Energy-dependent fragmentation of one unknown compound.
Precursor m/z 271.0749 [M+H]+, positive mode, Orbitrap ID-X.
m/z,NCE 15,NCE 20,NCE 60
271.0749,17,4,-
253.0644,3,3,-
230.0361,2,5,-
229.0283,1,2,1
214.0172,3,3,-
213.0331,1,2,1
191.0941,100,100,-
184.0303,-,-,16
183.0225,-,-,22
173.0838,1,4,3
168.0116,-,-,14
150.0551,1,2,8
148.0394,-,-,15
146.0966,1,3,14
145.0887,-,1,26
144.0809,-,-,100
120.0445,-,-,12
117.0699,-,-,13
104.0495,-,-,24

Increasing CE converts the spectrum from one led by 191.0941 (C11H13NO2+) to one led by 144.0809 (C10H10N+).
fragments: 191.0941 C11H13NO2+, 184.0303 C7H8N2O2S+, 183.0225 C7H7N2O2S+, 168.0116 C7H6NO2S+, 148.0394 C8H6NO2+, 146.0966 C10H12N+, 145.0887 C10H11N+, 144.0809 C10H10N+
formula: C11H14N2O4S
smiles: C=CCN(C)c1ccc(S(N)(=O)=O)cc1C(=O)O
